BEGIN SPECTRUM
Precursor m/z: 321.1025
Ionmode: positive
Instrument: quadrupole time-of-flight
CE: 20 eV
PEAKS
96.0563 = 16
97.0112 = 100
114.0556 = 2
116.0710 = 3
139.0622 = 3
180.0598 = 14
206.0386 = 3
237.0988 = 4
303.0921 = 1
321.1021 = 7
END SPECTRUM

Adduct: [M+H]+
Formula: C14H16N4O3S
Rdbe: 9
Groups: carboxylic acid; urea; thiophene; pyrazole
Smiles: O=C(Nc1ccnn1Cc1cccs1)NC1CC(C(=O)O)C1
